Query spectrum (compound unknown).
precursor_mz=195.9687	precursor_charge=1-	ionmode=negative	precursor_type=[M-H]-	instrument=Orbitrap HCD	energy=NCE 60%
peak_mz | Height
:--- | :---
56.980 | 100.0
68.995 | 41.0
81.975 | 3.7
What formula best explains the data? C5H2F3NO2S
Which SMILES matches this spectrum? O=C(O)c1csc(C(F)(F)F)n1
